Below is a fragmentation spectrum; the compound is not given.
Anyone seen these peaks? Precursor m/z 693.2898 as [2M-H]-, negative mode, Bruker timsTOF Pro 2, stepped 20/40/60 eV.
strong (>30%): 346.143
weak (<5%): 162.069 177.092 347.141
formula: C17H21N3O5
groups: carboxylic acid, methoxy, tertiary amine, benzene ring
smiles: COc1cc2c(cc1OC)C(CC(=O)O)N(Cc1nonc1C)CC2
